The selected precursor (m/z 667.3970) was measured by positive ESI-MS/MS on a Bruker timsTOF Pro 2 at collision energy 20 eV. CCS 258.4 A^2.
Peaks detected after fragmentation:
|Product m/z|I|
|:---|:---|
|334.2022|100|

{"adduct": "[2M+H]+", "formula": "C19H27NO4"}
